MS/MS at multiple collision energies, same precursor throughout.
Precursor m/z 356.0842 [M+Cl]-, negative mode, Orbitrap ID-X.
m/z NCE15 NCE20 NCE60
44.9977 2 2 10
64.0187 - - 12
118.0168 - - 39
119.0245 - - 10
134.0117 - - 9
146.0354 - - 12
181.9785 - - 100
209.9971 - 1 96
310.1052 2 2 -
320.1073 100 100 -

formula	C15H19N3O3S
smiles	Cc1noc2ncc(S(=O)(=O)NCCC3=CCCCC3)cc12
